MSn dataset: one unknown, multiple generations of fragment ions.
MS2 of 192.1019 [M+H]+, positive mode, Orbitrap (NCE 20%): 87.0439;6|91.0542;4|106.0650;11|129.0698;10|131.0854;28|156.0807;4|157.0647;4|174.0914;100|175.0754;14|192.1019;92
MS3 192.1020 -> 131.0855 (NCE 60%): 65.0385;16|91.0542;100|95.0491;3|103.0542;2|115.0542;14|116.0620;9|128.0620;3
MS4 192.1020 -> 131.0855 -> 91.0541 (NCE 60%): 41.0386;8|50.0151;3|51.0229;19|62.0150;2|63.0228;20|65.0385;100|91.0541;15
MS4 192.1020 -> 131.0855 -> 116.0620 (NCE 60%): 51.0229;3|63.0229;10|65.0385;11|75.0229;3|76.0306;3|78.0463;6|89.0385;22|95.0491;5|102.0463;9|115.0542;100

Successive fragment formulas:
C11H14NO2+ -(CH3NO2)-> C10H11+ -(C3H4)-> C7H7+
C11H14NO2+ -(CH3NO2)-> C10H11+ -(CH3)-> C9H8+
1. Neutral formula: C11H13NO2
2. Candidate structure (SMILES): O=C(O)C1CCNC1c1ccccc1
3. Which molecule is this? 2-phenylpyrrolidine-3-carboxylic acid
